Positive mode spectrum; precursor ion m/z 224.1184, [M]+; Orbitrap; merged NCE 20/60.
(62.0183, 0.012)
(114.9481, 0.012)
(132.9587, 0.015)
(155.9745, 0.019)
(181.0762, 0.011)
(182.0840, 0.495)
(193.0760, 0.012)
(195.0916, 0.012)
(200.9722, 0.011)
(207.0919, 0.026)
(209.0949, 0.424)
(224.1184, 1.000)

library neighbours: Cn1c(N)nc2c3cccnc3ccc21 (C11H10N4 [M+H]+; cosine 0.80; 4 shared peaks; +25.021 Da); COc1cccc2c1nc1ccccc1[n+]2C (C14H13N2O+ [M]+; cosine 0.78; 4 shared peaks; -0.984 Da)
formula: C14H14N3+
precursor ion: C14H14N3+
class: Organoheterocyclic compounds > Quinolines and derivatives > Benzoquinolines
smiles: C[n+]1c2cc(N)ccc2cc2ccc(N)cc21
name: 3,6-Diamino-10-methylacridinium
